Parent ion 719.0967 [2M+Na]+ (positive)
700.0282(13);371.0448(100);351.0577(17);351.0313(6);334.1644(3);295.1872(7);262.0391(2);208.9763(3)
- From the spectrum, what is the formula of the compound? C17H11F3N2OS
- Equivalents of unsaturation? 12
- Instrument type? Bruker timsTOF Pro 2
- Collision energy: 40 eV
- CCS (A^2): 240.0
